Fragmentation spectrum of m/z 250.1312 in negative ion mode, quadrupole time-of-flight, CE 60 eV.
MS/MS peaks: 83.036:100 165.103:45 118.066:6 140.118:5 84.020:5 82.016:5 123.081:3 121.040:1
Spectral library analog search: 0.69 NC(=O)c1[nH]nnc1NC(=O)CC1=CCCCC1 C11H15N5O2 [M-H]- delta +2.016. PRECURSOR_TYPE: [M-H]-. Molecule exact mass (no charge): 251.1382. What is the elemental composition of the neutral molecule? C11H17N5O2. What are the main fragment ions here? 123.081 C8H11O-, 83.036 C2H3N4-. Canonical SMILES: NC(=O)c1n[nH]nc1NC(=O)CCC1CCCC1.
